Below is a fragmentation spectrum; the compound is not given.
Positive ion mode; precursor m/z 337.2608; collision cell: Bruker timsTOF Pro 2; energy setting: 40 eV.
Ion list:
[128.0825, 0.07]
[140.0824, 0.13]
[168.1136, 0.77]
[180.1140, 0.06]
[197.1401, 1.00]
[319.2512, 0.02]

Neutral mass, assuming [M+H]+: 337.2608 - 1.0073 = 336.2535 Da.
Elemental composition C18H32N4O2 (+3.0 ppm, RDBE 5), picked from 11 formulas within 10 ppm.
Identify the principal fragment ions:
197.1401 C9H17N4O+, loss of C9H16O
180.1140 C9H14N3O+, loss of C9H19NO
168.1136 C8H14N3O+, loss of C10H19NO
140.0824 C6H10N3O+, loss of C12H23NO
128.0825 C5H10N3O+, loss of C13H23NO
Structural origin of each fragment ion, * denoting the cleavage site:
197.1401 *N1CCCC(c2nnc(CO)n2C)C1
180.1140 *CCCC(C*)c1nnc(CO)n1C
128.0825 *C(*)c1nnc(CO)n1C
Best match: CCCCC(CC)CC(=O)N1CCCC(c2nnc(CO)n2C)C1 [C18H32N4O2]
Stereoisomers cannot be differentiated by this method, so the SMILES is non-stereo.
